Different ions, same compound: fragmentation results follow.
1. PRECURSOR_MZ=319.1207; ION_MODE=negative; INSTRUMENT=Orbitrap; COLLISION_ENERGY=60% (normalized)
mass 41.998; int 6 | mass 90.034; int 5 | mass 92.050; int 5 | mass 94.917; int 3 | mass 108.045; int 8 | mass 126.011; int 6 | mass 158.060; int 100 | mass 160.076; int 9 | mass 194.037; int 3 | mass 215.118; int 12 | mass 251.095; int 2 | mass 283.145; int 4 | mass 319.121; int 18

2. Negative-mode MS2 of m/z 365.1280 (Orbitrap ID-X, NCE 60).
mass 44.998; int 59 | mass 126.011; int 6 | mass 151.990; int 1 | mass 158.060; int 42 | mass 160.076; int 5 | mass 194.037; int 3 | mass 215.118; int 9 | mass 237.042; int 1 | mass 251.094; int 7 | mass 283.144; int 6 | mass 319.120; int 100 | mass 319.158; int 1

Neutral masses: 320.1280 from 319.1207 as [M-H]-; 320.1298 from 365.1280 as [M+HCOO]-.
Q: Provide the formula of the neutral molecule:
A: C17H21ClN2O2
Q: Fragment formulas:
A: from the [M-H]- precursor, 215.118 C13H15N2O-, 160.076 C10H10NO-, 158.060 C10H8NO-, 126.011 C6H5ClN-, 41.998 CNO-
Q: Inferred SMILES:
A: O=C(NC1CCCCC1)c1cc(NC(=O)C2CC2)ccc1Cl
Q: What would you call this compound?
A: 2-chloro-N-cyclohexyl-5-[(cyclopropylcarbonyl)amino]benzamide
